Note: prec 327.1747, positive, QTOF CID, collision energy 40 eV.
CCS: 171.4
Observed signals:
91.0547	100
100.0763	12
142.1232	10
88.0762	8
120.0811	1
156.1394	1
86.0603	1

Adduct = [M+H]+
Neutral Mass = 326.1664
Precursor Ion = C16H27N2O3S+
Fragments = 142.1232 C8H16NO+, 100.0763 C5H10NO+, 91.0547 C7H7+
Diagnostic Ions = 100.0763 = methylene-morpholinium, 91.0547 = benzyl/tropylium
Formula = C16H26N2O3S
Rdbe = 5
Groups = tertiary amine; sulfonamide; benzene ring; morpholine
Smiles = CC(C)C(CNS(=O)(=O)Cc1ccccc1)N1CCOCC1
